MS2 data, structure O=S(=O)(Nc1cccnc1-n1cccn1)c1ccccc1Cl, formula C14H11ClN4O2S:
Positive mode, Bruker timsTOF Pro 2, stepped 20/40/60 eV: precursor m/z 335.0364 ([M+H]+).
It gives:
**+++ [above 30% of base peak]** 160.0750
**++ [5-30%]** 120.0565 / 132.0564 / 133.0642 / 159.0674 / 335.0367
**+ [below 5%]** 93.0453 / 106.0529
